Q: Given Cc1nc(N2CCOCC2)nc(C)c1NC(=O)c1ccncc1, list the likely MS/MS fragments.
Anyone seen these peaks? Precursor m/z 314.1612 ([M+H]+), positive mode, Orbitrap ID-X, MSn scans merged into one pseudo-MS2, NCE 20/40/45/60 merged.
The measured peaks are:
abundant [above 30% of base peak]: 314.1617 [C16H20N5O2+]. less abundant [5-30%]: 51.0229 [C4H3+], 78.0337 [C5H4N+], 106.0287 [C6H4NO+], 163.0978 [C8H11N4+], 164.1057 [C8H12N4+], 270.1353 [C14H16N5O+]. low abundance [below 5%]: 80.0494 [C5H6N+], 148.0869 [C8H10N3+], 161.0710 [C9H9N2O+], 166.0976 [C8H12N3O+], 252.1247 [C14H14N5+].
